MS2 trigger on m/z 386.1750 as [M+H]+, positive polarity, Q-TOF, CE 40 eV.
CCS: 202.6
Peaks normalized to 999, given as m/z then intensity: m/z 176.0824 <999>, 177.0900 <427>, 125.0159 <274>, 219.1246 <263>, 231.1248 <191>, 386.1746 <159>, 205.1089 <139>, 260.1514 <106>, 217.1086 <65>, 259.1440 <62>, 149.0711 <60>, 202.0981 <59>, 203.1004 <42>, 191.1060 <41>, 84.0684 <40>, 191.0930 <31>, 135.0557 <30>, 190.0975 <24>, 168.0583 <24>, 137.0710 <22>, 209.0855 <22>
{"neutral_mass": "385.1669", "precursor_ion": "C20H25ClN5O+", "fragments": "260.1514 C13H18N5O+; 231.1248 C12H15N4O+; 219.1246 C11H15N4O+; 217.1086 C11H13N4O+; 205.1089 C10H13N4O+; 176.0824 C9H10N3O+; 149.0711 C8H9N2O+; 125.0159 C7H6Cl+", "diagnostic_ions": "125.0159 = chlorobenzyl", "formula": "C20H24ClN5O", "rdbe": "11", "groups": "tertiary amine, aniline nitrogen, benzene ring, piperazine, furan, pyrimidine, aryl chloride", "smiles": "Cc1oc2nc(CN3CCN(Cc4ccc(Cl)cc4)CC3)nc(N)c2c1C"}
